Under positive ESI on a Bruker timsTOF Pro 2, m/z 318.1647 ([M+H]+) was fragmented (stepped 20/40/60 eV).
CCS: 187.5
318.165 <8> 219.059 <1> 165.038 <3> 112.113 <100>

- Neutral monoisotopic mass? 317.1562
- Formula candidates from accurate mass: C14H24FN3O2S (+0.3 ppm), C12H18F3N7 (-0.5 ppm), C14H21F6N (-1.2 ppm), C17H23N3OS (+3.9 ppm); 29 CHNOPSFCl formulas within 10 ppm
- Which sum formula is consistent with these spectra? C17H23N3OS
- Ring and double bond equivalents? 8
- Which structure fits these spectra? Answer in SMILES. CN(Cc1nnc(-c2cc3c(s2)CCCC3)o1)CC1CCC1
